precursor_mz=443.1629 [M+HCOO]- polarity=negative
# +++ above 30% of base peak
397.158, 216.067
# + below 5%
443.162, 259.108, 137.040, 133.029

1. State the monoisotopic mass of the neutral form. 398.1642
2. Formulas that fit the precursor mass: C17H26F4N2O2S (-1.0 ppm), C22H23FN2O4 (+1.3 ppm), C17H32ClO6P (+5.5 ppm), C9H23ClF4N10O (-8.5 ppm); 117 CHNOPSFCl formulas within 10 ppm
3. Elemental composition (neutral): C22H23FN2O4
4. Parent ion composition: C23H24FN2O6-
5. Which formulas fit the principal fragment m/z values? 397.158 C22H22FN2O4-, 216.067 C12H10NO3-
6. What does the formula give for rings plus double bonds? 12
7. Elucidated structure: O=C(NC1CC1)c1cccc(OCC(=O)N2CCOC(c3ccc(F)cc3)C2)c1
8. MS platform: Bruker timsTOF Pro 2
9. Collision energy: 20 eV
10. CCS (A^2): 204.2
